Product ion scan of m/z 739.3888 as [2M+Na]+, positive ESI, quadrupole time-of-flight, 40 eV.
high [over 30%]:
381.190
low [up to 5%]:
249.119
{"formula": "C19H26N4O3", "precursor_ion": "C38H52N8NaO6+"}
